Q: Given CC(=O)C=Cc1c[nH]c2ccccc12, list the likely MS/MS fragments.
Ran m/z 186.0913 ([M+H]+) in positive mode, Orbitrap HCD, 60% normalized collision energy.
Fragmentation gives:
43.0177 (100), 55.0176 (5), 69.0332 (5), 115.0541 (13), 117.0571 (12), 130.0650 (9), 141.0698 (10), 142.0650 (5), 143.0728 (50), 144.0807 (13), 167.0730 (25), 168.0809 (10), 170.0602 (4)
